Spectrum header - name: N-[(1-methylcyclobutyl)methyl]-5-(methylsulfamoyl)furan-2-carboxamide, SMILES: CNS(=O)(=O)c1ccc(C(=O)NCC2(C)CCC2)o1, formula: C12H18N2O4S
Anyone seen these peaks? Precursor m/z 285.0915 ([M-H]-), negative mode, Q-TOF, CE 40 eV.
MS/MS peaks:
63.9638: 133 [O2S-]; 81.0216: 552 [C4H3NO-]; 91.9823: 103 [CH2NO2S-]; 93.9976: 118 [CH4NO2S-]; 121.0521: 82; 122.0985: 188 [C8H12N-]; 136.0775: 99 [C8H10NO-]; 144.9833: 160 [C4H3NO3S-]; 164.0706: 999 [C9H10NO2-]; 166.1211: 88; 192.1043: 142 [C11H14NO2-]; 206.1029: 435
Ion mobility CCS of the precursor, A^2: 173.5
